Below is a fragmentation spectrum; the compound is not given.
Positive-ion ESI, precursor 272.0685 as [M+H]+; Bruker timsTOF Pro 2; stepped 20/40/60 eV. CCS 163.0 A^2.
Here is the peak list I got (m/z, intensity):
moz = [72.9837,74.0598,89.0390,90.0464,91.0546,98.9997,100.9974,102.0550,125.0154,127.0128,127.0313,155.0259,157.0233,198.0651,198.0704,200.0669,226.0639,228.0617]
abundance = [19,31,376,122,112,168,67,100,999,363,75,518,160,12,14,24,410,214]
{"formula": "C12H14ClNO4", "groups": "carboxylic acid; amide; benzene ring; aryl chloride", "smiles": "Cc1c(Cl)cccc1OCC(=O)NC(C)C(=O)O"}
